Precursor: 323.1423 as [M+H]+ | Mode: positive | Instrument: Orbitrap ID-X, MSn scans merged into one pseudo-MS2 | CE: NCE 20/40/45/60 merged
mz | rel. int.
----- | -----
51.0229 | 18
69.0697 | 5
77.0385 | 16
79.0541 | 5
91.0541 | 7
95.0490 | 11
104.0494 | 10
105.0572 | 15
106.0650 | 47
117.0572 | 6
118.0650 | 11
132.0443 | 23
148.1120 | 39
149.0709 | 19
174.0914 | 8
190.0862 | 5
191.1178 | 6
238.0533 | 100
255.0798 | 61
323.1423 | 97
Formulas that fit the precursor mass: C16H22N2O3S (-0.3 ppm), C14H24F2N2S2 (+0.4 ppm), C9H22N8OS2 (-2.4 ppm), C13H20F2N2O5 (+3.1 ppm), C18H23ClO3 (+4.5 ppm); 21 CHNOPSFCl formulas within 5 ppm. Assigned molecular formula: C16H22N2O3S. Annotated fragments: 255.0798 C11H15N2O3S+, 238.0533 C11H12NO3S+, 106.0650 C7H8N+. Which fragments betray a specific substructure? 77.0385 = phenyl. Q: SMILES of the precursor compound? O=C(NC1CCCC1)c1ccc(N2CCCCS2(=O)=O)cc1. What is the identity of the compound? N-cyclopentyl-4-(1,1-dioxido-1,2-thiazinan-2-yl)benzamide.
